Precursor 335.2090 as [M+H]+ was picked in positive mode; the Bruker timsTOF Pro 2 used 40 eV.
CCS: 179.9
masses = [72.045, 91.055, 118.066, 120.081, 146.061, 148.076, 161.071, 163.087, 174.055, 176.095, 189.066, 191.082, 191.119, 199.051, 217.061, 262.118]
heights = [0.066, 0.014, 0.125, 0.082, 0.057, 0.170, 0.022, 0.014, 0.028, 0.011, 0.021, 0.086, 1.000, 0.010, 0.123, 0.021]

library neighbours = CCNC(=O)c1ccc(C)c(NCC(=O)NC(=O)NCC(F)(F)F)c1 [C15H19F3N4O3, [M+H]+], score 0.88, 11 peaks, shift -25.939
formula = C17H26N4O3
smiles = Cc1ccc(C(=O)N(C)C)cc1NCC(=O)NC(=O)NC(C)(C)C
